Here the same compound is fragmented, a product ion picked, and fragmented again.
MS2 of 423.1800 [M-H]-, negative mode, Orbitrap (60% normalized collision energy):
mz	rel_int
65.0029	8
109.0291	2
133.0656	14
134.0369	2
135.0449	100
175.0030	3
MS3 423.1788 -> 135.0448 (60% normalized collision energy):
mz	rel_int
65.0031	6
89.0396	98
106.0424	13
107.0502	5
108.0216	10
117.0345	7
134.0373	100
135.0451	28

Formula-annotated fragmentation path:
C25H27O6- -(C17H20O4)-> C8H7O2-
Formula: C25H28O6
Smiles: c1(CC=C(C)C)c(O)c(CC=C(C)C)c2c(c1O)C(=O)CC(c1cc(O)cc(O)c1)O2
Name: Monotesone B
Reported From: Monotes engleri
